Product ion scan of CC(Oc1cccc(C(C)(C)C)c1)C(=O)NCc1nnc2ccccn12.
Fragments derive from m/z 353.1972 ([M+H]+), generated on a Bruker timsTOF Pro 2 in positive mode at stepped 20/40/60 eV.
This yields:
<peaks>
- 78.0338: I = 7
- 93.0450: I = 7
- 120.0561: I = 30
- 132.0561: I = 45
- 146.0718: I = 44
- 147.0671: I = 75
- 147.0798: I = 12
- 149.0825: I = 23
- 175.0984: I = 5
- 203.0930: I = 5
- 204.1006: I = 9
- 353.1978: I = 100
</peaks>
Ion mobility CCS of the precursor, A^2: 186.8
